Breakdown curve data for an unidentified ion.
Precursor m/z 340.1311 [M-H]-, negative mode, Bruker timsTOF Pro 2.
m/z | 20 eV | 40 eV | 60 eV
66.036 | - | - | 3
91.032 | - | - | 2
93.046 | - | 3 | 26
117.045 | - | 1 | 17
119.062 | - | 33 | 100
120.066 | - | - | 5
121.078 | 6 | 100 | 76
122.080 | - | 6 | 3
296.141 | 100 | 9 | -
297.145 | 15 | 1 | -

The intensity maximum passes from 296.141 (C17H18N3O2-) at low energy to 119.062 (C7H7N2-) at high energy.
Molecular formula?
C18H19N3O4
SMILES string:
O=C(NC(C(=O)O)c1ccc2c(c1)CCO2)c1n[nH]c2c1CCCC2
